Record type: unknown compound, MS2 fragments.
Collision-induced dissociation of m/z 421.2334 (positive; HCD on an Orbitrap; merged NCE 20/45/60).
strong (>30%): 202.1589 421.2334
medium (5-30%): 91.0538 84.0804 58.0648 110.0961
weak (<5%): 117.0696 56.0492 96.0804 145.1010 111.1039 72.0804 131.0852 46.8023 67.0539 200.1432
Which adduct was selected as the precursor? [M+H]+
Empirical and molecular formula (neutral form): C23H28N6O2
Can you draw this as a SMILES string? Cc1cn2c3c(=O)[nH]c(=O)n(C)c3nc2n1CCN1CCC(Cc2ccccc2)CC1
